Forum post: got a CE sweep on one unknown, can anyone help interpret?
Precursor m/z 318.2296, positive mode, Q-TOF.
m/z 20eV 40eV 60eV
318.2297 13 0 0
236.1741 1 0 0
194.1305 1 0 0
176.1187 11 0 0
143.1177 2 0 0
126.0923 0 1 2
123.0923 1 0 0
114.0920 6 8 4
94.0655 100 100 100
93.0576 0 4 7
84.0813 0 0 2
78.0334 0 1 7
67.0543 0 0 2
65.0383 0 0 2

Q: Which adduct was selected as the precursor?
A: [M+H]+
Q: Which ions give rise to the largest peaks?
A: 176.1187 C10H14N3+, 94.0655 C6H8N+
Q: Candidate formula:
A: C17H27N5O
Q: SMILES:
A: CCN1CCOC(CNCc2ccn(C)c2)C1c1nccn1C
